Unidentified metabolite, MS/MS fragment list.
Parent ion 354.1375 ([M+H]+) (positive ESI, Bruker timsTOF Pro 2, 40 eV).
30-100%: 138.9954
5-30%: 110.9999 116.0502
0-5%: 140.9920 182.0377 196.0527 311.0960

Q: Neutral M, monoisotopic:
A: 353.1295
Q: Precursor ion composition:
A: C20H21ClN3O+
Q: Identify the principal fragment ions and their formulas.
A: 196.0527 C10H11ClNO+; 138.9954 C7H4ClO+; 116.0502 C8H6N+; 110.9999 C6H4Cl+
Q: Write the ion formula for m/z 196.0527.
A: C10H11ClNO+
Q: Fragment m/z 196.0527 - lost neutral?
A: C10H10N2
Q: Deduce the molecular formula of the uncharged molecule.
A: C20H20ClN3O
Q: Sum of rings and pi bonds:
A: 12
Q: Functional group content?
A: amide; tertiary amine; nitrile; benzene ring; aryl chloride
Q: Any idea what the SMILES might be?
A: c1cccc(C(=O)N2CCCN(Cc3ccc(C#N)cc3)CC2)c1Cl
